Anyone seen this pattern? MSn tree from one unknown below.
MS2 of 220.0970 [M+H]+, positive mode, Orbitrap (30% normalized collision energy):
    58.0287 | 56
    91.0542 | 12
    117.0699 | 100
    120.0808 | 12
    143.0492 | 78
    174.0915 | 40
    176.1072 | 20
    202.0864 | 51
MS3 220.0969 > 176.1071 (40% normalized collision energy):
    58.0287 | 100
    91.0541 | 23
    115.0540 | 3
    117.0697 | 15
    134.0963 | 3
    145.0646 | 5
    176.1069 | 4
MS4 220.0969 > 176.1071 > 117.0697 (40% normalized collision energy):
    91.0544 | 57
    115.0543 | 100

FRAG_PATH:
C12H14NO3+ -(CO2)-> C11H14NO+ -(C2H5NO)-> C9H9+
Elemental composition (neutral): C12H13NO3. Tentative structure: CN1C(=O)CC(C(=O)O)C1c1ccccc1.
